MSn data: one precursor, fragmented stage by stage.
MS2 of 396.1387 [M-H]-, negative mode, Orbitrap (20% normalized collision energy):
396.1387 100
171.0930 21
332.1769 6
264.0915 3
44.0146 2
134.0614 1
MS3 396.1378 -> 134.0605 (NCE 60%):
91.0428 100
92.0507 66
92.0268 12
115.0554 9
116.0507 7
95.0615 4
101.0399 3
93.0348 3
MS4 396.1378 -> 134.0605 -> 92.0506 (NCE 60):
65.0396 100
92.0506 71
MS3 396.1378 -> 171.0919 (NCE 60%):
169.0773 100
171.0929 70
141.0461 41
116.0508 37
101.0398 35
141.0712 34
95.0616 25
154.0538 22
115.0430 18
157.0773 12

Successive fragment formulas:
C21H22N3O3S- -(C10H11NO3S)-> C11H11N2-
formula: C21H23N3O3S
smiles: CC(=O)c1ccc(S(=O)(=O)NCCn2nc(C)c(-c3ccccc3)c2C)cc1
